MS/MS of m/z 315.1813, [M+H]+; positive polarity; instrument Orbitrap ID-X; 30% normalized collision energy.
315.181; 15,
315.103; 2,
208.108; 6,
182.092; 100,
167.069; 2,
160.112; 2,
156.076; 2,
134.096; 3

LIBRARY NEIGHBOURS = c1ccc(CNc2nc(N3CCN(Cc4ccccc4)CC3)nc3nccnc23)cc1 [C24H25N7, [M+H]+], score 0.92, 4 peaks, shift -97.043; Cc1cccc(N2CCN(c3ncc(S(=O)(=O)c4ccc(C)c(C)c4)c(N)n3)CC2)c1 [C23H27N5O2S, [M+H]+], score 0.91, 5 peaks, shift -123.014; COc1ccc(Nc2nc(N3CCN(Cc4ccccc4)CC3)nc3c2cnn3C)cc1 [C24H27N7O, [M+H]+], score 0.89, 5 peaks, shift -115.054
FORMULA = C17H22N4O2
FRAGMENTS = 208.108 C10H14N3O2+, 182.092 C8H12N3O2+, 134.096 C9H12N+
SMILES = COc1cc(OC)nc(N2CCN(c3cccc(C)c3)CC2)n1
NAME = 4,6-dimethoxy-2-[4-(3-methylphenyl)piperazin-1-yl]pyrimidine
